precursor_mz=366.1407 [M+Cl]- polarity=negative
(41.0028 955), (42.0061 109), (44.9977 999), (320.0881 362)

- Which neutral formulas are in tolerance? C15H23F2N3O3 (+1.7 ppm), C12H24F3N3O4 (-1.8 ppm), C10H27ClFN7S (-2.5 ppm), C10H24ClF2N7O (+4.2 ppm), C9H24F2N7O2P (+4.8 ppm); 17 CHNOPSFCl formulas within 5 ppm
- Which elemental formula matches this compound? C15H23F2N3O3
- Best-matching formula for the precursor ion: C15H23ClF2N3O3-
- MS2 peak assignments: 41.0028 C2HO-
- Rings/DBs: 5
- Write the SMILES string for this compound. CNC(=O)C12CCOCC1CN(C(=O)NC1CCC(F)(F)C1)C2
- Instrument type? Orbitrap ID-X
- Energy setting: NCE 30
